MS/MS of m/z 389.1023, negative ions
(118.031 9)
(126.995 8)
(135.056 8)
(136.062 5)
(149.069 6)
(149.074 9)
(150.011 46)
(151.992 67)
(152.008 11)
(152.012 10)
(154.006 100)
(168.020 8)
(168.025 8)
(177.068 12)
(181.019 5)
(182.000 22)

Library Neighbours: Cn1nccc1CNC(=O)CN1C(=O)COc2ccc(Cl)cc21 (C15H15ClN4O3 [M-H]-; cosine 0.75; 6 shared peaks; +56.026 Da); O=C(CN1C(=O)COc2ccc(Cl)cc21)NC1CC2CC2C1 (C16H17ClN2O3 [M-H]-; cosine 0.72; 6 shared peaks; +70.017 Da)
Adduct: [M-H]-
Candidate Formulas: C18H19ClN4O4 (+0.2 ppm), C9H20F5N4O5P (+1.1 ppm), C14H27ClO8S (-5.0 ppm), C15H16FN8O2P (-5.7 ppm), C19H17ClF2N4O (+9.4 ppm); 166 CHNOPSFCl formulas within 10 ppm
Formula: C18H19ClN4O4
Fragments: 182.000 C8H5ClNO2-, 181.019 C8H6ClN2O-, 154.006 C7H5ClNO-, 151.992 C7H3ClNO-, 150.011 C8H5ClN-, 135.056 C7H7N2O-, 126.995 C6H4ClO-, 118.031 C7H4NO-
Groups: amide; lactam; benzene ring; aryl chloride
Smiles: Cn1cccc1C(=O)NCCNC(=O)CN1C(=O)COc2ccc(Cl)cc21
Instrument: Bruker timsTOF Pro 2
Collision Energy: 60 eV
Ccs: 194.0
